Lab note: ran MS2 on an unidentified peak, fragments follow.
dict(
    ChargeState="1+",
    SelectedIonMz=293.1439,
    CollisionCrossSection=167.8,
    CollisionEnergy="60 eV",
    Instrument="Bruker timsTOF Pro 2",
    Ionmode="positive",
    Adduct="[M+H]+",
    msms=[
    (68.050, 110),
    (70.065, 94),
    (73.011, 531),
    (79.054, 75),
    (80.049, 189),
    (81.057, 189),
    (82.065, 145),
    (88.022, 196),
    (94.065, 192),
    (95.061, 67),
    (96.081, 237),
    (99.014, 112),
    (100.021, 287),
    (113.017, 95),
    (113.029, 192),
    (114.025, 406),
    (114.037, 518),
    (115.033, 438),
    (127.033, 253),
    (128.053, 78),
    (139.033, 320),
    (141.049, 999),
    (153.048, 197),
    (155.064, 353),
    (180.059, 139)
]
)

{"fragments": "141.049 C6H9N2S+, 115.033 C4H7N2S+, 114.025 C4H6N2S+", "formula": "C14H20N4OS", "rdbe": "7", "smiles": "Cc1csc(N2CCN(Cc3cc(C)on3)CC2C)n1"}
